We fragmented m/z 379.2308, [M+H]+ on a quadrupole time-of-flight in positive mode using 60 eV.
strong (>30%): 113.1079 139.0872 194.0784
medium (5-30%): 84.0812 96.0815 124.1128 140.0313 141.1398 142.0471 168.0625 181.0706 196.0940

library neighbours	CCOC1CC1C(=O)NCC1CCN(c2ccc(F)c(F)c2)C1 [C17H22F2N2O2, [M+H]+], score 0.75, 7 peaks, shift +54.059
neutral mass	378.2231
formula	C20H28F2N4O
precursor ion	C20H29F2N4O+
fragments	196.0940 C11H12F2N+; 194.0784 C11H10F2N+; 140.0313 C7H4F2N+; 139.0872 C7H11N2O+; 113.1079 C6H13N2+
groups	tertiary amine, aniline nitrogen, urea, benzene ring, pyrrolidine, aryl fluoride
smiles	O=C(NCC1CCN(c2ccc(F)c(F)c2)C1)N1CCC(N2CCCC2)C1
